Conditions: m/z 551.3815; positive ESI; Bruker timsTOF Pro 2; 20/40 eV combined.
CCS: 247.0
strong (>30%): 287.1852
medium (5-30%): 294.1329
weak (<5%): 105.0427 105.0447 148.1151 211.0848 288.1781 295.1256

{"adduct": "[2M+Na]+", "fragments": "287.1852 C14H24N4NaO+", "formula": "C14H24N4O", "rdbe": "5", "groups": "urea, pyrazole", "smiles": "C=C(C)CNC(=O)Nc1cnn(CC(C)C)c1CC"}
